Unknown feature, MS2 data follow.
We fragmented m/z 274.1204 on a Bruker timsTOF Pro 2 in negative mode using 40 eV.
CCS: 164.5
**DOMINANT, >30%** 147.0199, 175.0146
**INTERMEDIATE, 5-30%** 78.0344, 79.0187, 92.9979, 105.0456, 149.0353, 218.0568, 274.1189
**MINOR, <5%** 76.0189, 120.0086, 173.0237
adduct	[M-H]-
formula	C14H17N3O3
smiles	C1CC1CC(C)NC(=O)c1c(C)oc2nc[nH]c(=O)c12
